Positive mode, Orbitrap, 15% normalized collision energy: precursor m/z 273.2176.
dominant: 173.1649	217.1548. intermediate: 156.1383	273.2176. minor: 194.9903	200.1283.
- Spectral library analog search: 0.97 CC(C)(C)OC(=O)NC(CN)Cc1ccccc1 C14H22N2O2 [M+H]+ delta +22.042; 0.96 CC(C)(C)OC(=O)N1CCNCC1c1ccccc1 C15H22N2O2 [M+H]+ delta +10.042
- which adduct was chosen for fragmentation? [M+H]+
- Neutral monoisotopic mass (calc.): 272.2100
- From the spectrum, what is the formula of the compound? C14H28N2O3
- Neutral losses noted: C4H8 (butene) to 217.1548; C5H8O2 (a Boc group, as isobutene + CO2) to 173.1649
- Present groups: primary amine, carbamate
- Candidate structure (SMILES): CN(C(=O)OC(C)(C)C)C(CN)CC1CCCOC1
